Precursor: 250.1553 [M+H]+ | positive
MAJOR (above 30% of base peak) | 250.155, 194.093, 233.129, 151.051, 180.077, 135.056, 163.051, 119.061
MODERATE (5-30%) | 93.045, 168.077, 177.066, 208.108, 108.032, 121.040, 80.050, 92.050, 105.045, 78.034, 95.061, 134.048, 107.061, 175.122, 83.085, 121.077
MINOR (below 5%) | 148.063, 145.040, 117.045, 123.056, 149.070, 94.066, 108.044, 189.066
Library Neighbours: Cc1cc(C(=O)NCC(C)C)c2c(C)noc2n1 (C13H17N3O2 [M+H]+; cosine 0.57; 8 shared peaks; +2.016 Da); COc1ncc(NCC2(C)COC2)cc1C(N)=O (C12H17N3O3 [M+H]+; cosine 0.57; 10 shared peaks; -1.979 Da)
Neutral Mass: 249.1477
Candidate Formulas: C13H19N3O2 (+1.2 ppm), C10H20FN3O3 (-3.4 ppm), C8H20ClN7 (+4.6 ppm), C11H24NO3P (-5.4 ppm), C12H24ClNO2 (-6.2 ppm)
Formula: C13H19N3O2
Neutral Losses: H3N (ammonia) to 233.129
Name: 5-[(1-cyclopropylpropan-2-yl)amino]-2-methoxypyridine-3-carboxamide
Smiles: COc1ncc(NC(C)CC2CC2)cc1C(N)=O
Instrument: Bruker timsTOF Pro 2
Collision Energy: stepped 20/40/60 eV
Ccs: 162.6
